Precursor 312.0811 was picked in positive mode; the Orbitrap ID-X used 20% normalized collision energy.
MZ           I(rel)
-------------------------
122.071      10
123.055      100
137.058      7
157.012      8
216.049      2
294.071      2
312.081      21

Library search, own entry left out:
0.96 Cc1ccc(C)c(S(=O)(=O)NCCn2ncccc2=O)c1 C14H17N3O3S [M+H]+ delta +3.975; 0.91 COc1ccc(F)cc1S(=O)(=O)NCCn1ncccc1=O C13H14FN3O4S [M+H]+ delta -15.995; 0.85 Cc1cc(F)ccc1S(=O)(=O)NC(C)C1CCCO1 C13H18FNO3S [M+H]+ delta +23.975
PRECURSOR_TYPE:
[M+H]+
Possible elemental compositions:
C13H14FN3O3S (-0.5 ppm), C9H17ClF3NO5 (-2.9 ppm), C8H17F4N3OS2 (-3.5 ppm); 32 CHNOPSFCl formulas within 5 ppm
What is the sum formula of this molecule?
C13H14FN3O3S
Detected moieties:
sulfonamide; benzene ring; aryl fluoride
Can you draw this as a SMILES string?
Cc1cc(S(=O)(=O)NCCn2ncccc2=O)ccc1F
